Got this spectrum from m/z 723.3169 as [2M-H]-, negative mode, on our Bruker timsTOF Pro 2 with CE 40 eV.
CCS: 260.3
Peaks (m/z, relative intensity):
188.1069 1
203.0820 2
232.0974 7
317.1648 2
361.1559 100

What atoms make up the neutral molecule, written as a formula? C22H22N2O3. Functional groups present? carboxylic acid; amide; benzene ring; indole. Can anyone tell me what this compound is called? 3-(1H-indol-3-yl)-2-[(1,2,3,4-tetrahydronaphthalen-2-yl)formamido]propanoic acid. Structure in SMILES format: c1ccc2[nH]cc(CC(NC(=O)C3CCc4ccccc4C3)C(=O)O)c2c1.
